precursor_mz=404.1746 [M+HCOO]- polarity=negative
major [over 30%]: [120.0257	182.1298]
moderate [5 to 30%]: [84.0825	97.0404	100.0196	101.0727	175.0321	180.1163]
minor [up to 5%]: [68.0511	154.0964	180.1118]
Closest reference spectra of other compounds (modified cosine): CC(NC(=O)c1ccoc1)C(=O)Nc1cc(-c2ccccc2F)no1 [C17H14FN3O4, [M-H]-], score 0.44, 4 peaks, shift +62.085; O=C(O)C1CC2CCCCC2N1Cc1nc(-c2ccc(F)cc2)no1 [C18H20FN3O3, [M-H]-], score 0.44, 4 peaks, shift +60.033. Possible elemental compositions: C18H22FN5O2 (+1.8 ppm), C10H27ClFN9S (-5.2 ppm), C11H27F2N7S2 (+7.4 ppm); 52 CHNOPSFCl formulas within 10 ppm. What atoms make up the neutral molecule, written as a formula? C18H22FN5O2. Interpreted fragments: 182.1298 C9H16N3O-; 120.0257 C7H3FN-; 84.0825 C5H10N-. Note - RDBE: 10. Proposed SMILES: CC(C)N1C(=O)NC2CN(C(=O)NCc3ccc(C#N)c(F)c3)CCC21. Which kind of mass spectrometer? Bruker timsTOF Pro 2. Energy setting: 60 eV. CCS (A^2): 194.7.
